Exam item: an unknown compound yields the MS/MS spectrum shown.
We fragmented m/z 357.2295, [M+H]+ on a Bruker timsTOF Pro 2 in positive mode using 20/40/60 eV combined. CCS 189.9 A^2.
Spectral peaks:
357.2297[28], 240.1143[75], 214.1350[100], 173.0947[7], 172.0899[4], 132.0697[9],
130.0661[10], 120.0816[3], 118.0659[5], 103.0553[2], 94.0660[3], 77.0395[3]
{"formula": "C20H28N4O2", "groups": "alcohol, urea, benzene ring, pyrazole", "smiles": "CCCC(C)(CO)NC(=O)Nc1c(C)c(C2CC2)nn1-c1ccccc1"}
